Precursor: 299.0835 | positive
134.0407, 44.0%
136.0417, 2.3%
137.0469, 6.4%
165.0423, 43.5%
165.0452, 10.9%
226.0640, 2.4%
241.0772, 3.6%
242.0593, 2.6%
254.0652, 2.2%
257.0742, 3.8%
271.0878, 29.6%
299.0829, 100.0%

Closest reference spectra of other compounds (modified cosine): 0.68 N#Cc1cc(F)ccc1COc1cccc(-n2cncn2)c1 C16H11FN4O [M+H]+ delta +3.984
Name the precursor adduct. [M+H]+
Monoisotopic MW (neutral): 298.0754
Formulas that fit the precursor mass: C9H17ClFN4O2P (+0.2 ppm), C16H11FN2O3 (+2.9 ppm), C14H8F2N6 (-5.5 ppm), C11H20ClO5P (+8.5 ppm); 53 CHNOPSFCl formulas within 10 ppm
Formula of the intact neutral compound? C16H11FN2O3
Annotate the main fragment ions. 271.0878 C15H12FN2O2+; 257.0742 C14H10FN2O2+; 241.0772 C14H10FN2O+; 165.0423 C8H7NO3+; 137.0469 C7H7NO2+; 134.0407 C8H5FN+
What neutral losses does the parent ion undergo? CO (carbon monoxide) to 271.0878
Structure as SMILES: N#Cc1ccc(F)cc1COc1cccc2c1NC(=O)CO2
MS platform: Bruker timsTOF Pro 2
Energy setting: 20 eV
Collision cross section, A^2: 158.2
